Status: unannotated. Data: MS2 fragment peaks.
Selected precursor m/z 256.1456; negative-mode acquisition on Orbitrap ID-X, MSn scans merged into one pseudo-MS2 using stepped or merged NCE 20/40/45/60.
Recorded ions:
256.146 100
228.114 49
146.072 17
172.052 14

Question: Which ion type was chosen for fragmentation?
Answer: [M-H]-
Question: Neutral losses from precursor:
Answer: C2H4 (ethylene) to 228.114
Question: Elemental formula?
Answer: C15H19N3O
Question: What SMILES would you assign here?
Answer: Cc1cccn2c(NC(=O)C(C)C3CCC3)cnc12
